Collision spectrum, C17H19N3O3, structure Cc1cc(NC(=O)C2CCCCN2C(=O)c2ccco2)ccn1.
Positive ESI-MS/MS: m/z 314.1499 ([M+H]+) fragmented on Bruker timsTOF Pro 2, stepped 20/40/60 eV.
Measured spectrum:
95.013 | 1.00 <C5H3O2+>
109.077 | 0.82 <C6H9N2+>
178.087 | 0.54 <C10H12NO2+>
206.082 | 0.38 <C11H12NO3+>
314.150 | 0.02 <C17H20N3O3+>
Collision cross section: 176.9
